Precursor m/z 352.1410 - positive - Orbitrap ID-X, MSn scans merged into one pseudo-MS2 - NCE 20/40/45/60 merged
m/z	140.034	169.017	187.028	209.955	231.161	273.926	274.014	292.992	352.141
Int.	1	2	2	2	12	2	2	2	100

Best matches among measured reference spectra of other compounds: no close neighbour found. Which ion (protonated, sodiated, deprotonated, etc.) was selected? [M+Na]+. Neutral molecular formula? C21H19N3O. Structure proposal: CC(=NNC(=O)C(c1ccccc1)c1ccccc1)c1ccccn1.
